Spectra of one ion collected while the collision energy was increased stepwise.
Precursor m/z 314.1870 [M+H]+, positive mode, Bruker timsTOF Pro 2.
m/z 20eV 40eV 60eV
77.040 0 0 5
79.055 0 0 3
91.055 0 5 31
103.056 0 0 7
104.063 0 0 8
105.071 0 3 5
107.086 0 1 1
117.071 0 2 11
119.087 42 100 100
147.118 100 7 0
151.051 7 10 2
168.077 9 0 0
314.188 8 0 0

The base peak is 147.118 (C11H15+) when the collision energy is low and 119.087 (C9H11+) when it is high.
Assign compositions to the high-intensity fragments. 147.118 C11H15+; 119.087 C9H11+; 117.071 C9H9+; 91.055 C7H7+
Elemental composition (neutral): C18H23N3O2
Translate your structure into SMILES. Cc1ccc(CC(C)NC(=O)c2c(C)c(C)n[nH]c2=O)c(C)c1
